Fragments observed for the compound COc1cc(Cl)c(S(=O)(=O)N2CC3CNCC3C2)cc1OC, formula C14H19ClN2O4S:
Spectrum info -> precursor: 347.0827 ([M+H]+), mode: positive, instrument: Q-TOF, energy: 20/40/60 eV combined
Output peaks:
(77.039 0.071) C6H5+
(80.050 0.058) C5H6N+
(82.065 0.134) C5H8N+
(94.066 0.189) C6H8N+
(108.058 0.054)
(111.093 0.043) C6H11N2+
(128.003 0.048)
(143.026 0.028) C7H8ClO+
(143.998 0.028)
(159.022 0.059) C5H7N2O2S+
(171.022 0.205)
(175.055 0.084)
(187.016 0.092)
(347.084 1.000) C14H20ClN2O4S+
Collision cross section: 178.5
